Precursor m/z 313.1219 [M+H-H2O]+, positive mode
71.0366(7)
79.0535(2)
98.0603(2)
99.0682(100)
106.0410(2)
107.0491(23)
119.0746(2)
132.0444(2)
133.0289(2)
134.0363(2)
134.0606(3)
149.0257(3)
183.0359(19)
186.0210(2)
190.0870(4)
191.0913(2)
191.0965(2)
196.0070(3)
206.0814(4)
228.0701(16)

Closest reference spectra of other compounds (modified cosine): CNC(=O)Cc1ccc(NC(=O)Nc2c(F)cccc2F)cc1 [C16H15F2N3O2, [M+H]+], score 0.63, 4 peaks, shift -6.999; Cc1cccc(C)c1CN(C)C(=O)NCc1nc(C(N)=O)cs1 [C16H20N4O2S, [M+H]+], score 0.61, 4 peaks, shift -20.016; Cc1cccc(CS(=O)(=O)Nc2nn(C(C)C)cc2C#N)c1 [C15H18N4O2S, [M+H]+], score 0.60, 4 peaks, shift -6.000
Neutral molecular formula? C14H22N2O5S
Interpreted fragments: 228.0701 C10H14NO3S+; 183.0359 C8H9NO2S+; 107.0491 C7H7O+; 99.0682 C5H9NO+; 71.0366 C3H5NO+
In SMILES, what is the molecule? CC(C)NS(=O)(=O)c1ccc(OCC(=O)NCCCO)cc1
Which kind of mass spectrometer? Bruker timsTOF Pro 2
CE: 40 eV
CCS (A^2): 183.4
